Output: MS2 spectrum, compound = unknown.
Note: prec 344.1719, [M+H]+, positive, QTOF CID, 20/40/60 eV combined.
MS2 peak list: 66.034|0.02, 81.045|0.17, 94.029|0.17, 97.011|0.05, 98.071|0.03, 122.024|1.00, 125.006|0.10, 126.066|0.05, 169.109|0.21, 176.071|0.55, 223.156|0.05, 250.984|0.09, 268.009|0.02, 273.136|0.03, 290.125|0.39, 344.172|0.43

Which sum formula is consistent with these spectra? C17H21N5O3. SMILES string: Cc1n[nH]c(C2CN(C(=O)c3ccc(OCC4CC4)nc3)CCO2)n1.
